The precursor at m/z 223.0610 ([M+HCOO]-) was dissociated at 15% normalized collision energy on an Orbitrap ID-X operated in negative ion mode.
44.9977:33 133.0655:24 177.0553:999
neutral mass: 178.0630
formula: C10H10O3
smiles: O=C(O)C1CC1c1cccc(O)c1
